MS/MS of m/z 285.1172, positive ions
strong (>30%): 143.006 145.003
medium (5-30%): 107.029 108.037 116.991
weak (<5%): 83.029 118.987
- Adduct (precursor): [M+H]+
- Candidate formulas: C10H19F2N2O3P (-0.7 ppm), C14H18ClFN2O (+2.7 ppm), C9H21ClN4O2S (+9.0 ppm), C17H14F2N2 (-9.1 ppm); 30 CHNOPSFCl formulas within 10 ppm
- Which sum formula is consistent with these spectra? C14H18ClFN2O
- Which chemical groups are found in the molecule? amide, secondary amine, benzene ring, aryl fluoride, aryl chloride
- Enter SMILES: NC(=O)C1CCCCC1NCc1ccc(Cl)cc1F
- Which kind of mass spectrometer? Bruker timsTOF Pro 2
- Energy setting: 60 eV
- Collision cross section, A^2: 163.9
